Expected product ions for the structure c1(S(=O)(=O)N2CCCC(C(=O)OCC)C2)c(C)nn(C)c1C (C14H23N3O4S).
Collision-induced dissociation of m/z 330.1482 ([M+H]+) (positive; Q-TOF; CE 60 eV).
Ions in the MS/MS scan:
<mz>65.0382</mz><i>67</i> = C5H5+|<mz>66.0337</mz><i>36</i> = C4H4N+|<mz>66.0463</mz><i>64</i> = C5H6+|<mz>67.0417</mz><i>65</i> = C4H5N+|<mz>67.0546</mz><i>62</i> = C5H7+|<mz>68.0496</mz><i>114</i> = C4H6N+|<mz>69.0452</mz><i>38</i>|<mz>80.0495</mz><i>107</i> = C5H6N+|<mz>82.0653</mz><i>307</i> = C5H8N+|<mz>83.0728</mz><i>145</i> = C5H9N+|<mz>84.0807</mz><i>549</i> = C5H10N+|<mz>94.0657</mz><i>137</i> = C6H8N+|<mz>95.0611</mz><i>125</i> = C5H7N2+|<mz>100.0761</mz><i>43</i> = C5H10NO+|<mz>109.0764</mz><i>999</i> = C6H9N2+|<mz>110.0838</mz><i>730</i> = C6H10N2+|<mz>125.0716</mz><i>275</i>|<mz>128.0716</mz><i>50</i> = C6H10NO2+|<mz>164.0382</mz><i>321</i> = C5H10NO3S+|<mz>173.0380</mz><i>591</i> = C6H9N2O2S+
CCS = 171.1
